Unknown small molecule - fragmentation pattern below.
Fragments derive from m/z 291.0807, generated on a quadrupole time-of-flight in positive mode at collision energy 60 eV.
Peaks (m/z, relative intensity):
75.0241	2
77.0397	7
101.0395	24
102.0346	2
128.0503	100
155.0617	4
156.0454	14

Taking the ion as [M+H]+, the neutral mass is 291.0807 - 1.0073 = 290.0734 Da.
10 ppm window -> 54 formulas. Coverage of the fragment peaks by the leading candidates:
C14H12ClFN4 -0.1 ppm, 100%
C9H9F3N6O2 -1.7 ppm, 100%
C12H8F2N6O +2.3 ppm, 100%
C14H14N2O3S +3.1 ppm, 100%
In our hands C14H14N2O3S and C14H12ClFN4 covered the product ions equally; we went with C14H14N2O3S (+3.1 ppm, RDBE 9).
Peak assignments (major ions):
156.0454 C10H6NO+, loss of C4H9NO2S
155.0617 C10H7N2+, loss of C4H8O3S
128.0503 C9H6N+, loss of C5H9NO3S
77.0397 C6H5+, loss of C8H10N2O3S; phenyl
Likely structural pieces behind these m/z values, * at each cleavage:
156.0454 *C(=O)c1cccc2cccnc12
128.0503 *c1cccc2cccnc12
The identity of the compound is O=C(NC1CCS(=O)(=O)C1)c1cccc2cccnc12, formula C14H14N2O3S.
